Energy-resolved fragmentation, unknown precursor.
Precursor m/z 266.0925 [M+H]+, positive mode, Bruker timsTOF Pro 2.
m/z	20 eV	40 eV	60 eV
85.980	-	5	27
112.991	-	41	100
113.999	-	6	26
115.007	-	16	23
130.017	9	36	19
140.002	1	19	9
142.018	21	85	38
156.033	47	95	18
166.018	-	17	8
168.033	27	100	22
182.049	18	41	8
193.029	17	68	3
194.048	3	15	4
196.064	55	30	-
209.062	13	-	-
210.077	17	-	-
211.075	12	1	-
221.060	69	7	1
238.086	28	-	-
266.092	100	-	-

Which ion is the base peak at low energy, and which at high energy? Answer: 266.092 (C10H13ClN7+) and 112.991 (C4H2ClN2+), respectively.
Which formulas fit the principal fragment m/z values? 196.064 C9H11ClN3+, 194.048 C9H9ClN3+, 182.049 C8H9ClN3+, 168.033 C7H7ClN3+, 166.018 C7H5ClN3+, 156.033 C6H7ClN3+, 142.018 C5H5ClN3+, 140.002 C5H3ClN3+
Top-ranked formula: C10H12ClN7
Can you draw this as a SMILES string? Clc1cnc(N2CCCC(c3nnn[nH]3)C2)nc1
